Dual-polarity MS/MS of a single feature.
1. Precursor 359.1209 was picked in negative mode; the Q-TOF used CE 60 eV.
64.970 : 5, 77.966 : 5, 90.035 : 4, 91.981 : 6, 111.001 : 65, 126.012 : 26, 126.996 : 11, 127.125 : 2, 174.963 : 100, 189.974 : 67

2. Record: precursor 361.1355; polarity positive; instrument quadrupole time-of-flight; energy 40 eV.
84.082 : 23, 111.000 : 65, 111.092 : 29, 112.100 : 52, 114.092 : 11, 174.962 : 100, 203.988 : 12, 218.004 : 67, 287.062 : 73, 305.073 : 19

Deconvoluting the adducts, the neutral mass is 360.1282 from 359.1209 as [M-H]-, 360.1282 from 361.1355 as [M+H]+.
1. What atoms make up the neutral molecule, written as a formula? C16H25ClN2O3S
2. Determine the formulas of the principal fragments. from the [M-H]- precursor, 189.974 C6H5ClNO2S-, 174.963 C6H4ClO2S-, 111.001 C6H4Cl-, 91.981 CH2NO2S-, 77.966 NO2S-
3. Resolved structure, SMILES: CC1(C)CC(NCCNS(=O)(=O)c2cccc(Cl)c2)C(C)(C)O1
